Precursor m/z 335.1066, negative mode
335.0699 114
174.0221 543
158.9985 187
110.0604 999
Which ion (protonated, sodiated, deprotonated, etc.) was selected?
[M-H]-
Possible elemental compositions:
C16H20N2O4S (-1.5 ppm), C17H21FN2S2 (+2.6 ppm), C16H26ClFS2 (-2.9 ppm); 42 CHNOPSFCl formulas within 5 ppm
Provide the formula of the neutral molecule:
C16H20N2O4S
Annotated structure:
CN(C)S(=O)(=O)c1ccc(C(=O)NCCCc2ccccc2)o1
MS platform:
Orbitrap ID-X
Which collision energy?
NCE 20/30/60 merged
